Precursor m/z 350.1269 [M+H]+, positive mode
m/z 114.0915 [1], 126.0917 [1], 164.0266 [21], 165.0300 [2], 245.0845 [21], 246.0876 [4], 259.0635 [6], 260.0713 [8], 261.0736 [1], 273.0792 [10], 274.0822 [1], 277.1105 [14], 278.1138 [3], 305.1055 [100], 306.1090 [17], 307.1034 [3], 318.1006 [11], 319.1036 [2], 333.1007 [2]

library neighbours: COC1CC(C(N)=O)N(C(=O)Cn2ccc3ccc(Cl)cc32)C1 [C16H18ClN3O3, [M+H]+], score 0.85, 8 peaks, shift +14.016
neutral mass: 349.1193
formula: C17H20ClN3O3
fragments: 318.1006 C16H17ClN3O2+; 305.1055 C16H18ClN2O2+; 277.1105 C15H18ClN2O+; 245.0845 C14H14ClN2+; 164.0266 C9H7ClN+
smiles: COCC1(C(N)=O)CCCN1C(=O)Cn1ccc2ccc(Cl)cc21
instrument: Bruker timsTOF Pro 2
collision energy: 20 eV
ccs: 175.5
